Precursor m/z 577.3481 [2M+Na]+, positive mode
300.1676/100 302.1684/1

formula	C15H23N3O2
instrument	Bruker timsTOF Pro 2
collision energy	20 eV
ccs	237.6
